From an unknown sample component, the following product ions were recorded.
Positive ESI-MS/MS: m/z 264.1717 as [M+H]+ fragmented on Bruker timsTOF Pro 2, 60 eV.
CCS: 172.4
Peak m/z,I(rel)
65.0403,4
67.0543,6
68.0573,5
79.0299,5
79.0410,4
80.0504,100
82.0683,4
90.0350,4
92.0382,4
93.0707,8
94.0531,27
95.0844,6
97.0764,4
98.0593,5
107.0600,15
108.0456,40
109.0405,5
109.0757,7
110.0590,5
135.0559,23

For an [M+H]+ ion, the uncharged species has mass 264.1717 - 1.0073 = 263.1644 Da.
Got 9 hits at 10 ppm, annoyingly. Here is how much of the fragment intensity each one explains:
C7H21N9S +1.4 ppm, 73%
C14H21N3O2 +4.0 ppm, 92%
C9H22ClN7 +7.2 ppm, 29%
C9H19F2N7 -9.8 ppm, 60%
C7H18FN9O +9.8 ppm, 63%
Taking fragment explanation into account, C14H21N3O2 ranks highest (+4.0 ppm; RDBE 6).
Which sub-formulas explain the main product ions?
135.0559 C7H7N2O+, loss of C7H15NO
109.0757 C6H9N2+, loss of C8H13NO2
108.0456 C6H6NO+, loss of C8H16N2O
107.0600 C6H7N2+, loss of C8H15NO2
95.0844 C7H11+, loss of C7H11N3O2
94.0531 C5H6N2+, loss of C9H16NO2
93.0707 C7H9+, loss of C7H13N3O2
80.0504 C5H6N+, loss of C9H16N2O2
67.0543 C5H7+, loss of C9H15N3O2
Candidate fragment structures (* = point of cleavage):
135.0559 *C(=O)c1cncnc1CC
109.0757 *c1cncnc1CC
107.0600 *c1cncnc1CC
95.0844 *CC1CCC(*)CC1
Structure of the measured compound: 4-ethyl-N-[(1r,4r)-4-(hydroxymethyl)cyclohexyl]pyrimidine-5-carboxamide, C14H21N3O2, CCc1ncncc1C(=O)NC1CCC(CO)CC1.
